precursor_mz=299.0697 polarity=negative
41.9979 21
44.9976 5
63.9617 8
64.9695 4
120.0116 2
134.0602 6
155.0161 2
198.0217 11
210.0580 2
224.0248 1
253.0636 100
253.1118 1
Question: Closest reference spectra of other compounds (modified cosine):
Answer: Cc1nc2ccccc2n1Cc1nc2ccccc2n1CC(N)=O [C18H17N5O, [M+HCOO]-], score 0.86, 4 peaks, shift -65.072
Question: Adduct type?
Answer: [M+HCOO]-
Question: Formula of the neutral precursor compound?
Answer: C11H14N2O3S
Question: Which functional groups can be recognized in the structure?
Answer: amide, sulfonamide, benzene ring
Question: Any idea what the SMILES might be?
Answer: C1CC1NS(=O)(=O)c1ccc(C)c(C(N)=O)c1
Question: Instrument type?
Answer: Orbitrap ID-X
Question: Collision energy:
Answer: stepped or merged NCE 15/20/60
